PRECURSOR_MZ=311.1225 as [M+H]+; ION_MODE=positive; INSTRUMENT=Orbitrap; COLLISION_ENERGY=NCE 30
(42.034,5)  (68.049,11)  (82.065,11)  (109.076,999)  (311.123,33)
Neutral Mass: 310.1154
Candidate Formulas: C13H13F3N6 (-0.5 ppm), C14H21ClF2O3 (+1.6 ppm), C23H15F (-1.8 ppm), C10H20ClFN6S (+3.1 ppm); 19 CHNOPSFCl formulas within 5 ppm
Formula: C13H13F3N6
Fragments: 109.076 C6H9N2+
Groups: pyrazole, trifluoromethyl
Smiles: Cn1cc(CCNc2nccn3nc(C(F)(F)F)cc23)cn1
